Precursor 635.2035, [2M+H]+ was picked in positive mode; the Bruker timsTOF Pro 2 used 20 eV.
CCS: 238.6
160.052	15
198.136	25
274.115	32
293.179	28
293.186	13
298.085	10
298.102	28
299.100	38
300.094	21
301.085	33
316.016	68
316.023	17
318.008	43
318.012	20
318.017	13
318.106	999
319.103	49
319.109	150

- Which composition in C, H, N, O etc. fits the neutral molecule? C16H13F2N3O2
- Determine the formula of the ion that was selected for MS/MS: C32H27F4N6O4+
- Assign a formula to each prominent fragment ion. 274.115 C15H14F2N3+
- Count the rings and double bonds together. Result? 11
- Can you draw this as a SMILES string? O=C(O)c1n[nH]c2ccc(NCc3ccc(C(F)F)cc3)cc12
- Proposed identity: 5-({[4-(difluoromethyl)phenyl]methyl}amino)-1H-indazole-3-carboxylic acid
